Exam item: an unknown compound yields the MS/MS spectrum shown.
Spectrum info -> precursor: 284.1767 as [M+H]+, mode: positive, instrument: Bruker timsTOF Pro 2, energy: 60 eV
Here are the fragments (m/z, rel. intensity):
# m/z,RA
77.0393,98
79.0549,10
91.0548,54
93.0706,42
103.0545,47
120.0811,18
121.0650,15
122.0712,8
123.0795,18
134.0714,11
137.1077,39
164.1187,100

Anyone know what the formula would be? C17H21N3O. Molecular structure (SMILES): CC(Nc1ncnc2c1CCCCC2)c1cccc(O)c1.
